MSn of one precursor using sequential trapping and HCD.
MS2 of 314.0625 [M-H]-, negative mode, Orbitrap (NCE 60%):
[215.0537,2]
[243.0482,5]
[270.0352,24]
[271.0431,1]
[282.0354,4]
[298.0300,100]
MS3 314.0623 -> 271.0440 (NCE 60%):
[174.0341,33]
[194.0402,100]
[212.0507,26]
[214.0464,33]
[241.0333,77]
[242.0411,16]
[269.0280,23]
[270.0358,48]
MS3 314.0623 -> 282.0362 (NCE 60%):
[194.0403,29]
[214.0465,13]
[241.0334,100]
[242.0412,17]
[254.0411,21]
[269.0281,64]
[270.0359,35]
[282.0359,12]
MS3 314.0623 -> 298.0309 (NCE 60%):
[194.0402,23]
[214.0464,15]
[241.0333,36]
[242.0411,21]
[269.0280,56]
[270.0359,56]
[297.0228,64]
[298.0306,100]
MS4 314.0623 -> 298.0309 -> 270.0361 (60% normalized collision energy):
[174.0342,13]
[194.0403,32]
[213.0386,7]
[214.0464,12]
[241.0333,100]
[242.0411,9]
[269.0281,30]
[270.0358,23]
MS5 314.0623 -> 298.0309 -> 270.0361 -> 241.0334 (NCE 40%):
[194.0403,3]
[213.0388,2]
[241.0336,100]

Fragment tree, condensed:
C17H10F2NO3- -(C2H3O)-> C15H7F2NO2-
C17H10F2NO3- -(CH4O)-> C16H6F2NO2-
C17H10F2NO3- -(CH4)-> C16H6F2NO3- -(CO)-> C15H6F2NO2- -(CHO)-> C14H5F2NO-
FORMULA	C17H11F2NO3
SMILES	c1cc(OC)ccc1C(=O)c1c[nH]c2cc(F)c(F)cc2c1=O
NAME	6,7-difluoro-3-(4-methoxybenzoyl)-1,4-dihydroquinolin-4-one
